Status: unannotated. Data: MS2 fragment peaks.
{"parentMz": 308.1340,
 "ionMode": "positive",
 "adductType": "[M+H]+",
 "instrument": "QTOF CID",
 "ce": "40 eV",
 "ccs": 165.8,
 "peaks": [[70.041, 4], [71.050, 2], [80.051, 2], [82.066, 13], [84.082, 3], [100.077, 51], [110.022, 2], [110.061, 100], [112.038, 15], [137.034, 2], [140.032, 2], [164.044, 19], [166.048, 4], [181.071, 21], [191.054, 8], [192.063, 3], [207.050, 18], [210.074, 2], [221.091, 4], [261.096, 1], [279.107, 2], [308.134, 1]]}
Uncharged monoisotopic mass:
307.1256
Give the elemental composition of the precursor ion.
C11H17F3N5O2+
Identify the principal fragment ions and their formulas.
207.050 C6H6F3N4O+, 181.071 C5H8F3N4+, 164.044 C5H5F3N3+, 112.038 C5H6NO2+, 100.077 C5H10NO+
Deduce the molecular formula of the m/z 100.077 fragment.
C5H10NO+
The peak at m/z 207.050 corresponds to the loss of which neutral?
C5H11NO
Peaks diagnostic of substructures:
84.082 = tetrahydropyridinium (piperidine type)
Formula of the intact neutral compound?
C11H16F3N5O2
Rings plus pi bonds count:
5
Groups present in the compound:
amide; alcohol; secondary amine; piperidine; trifluoromethyl
Proposed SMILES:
O=C(NCC(n1cncn1)C(F)(F)F)C1(O)CCCNC1
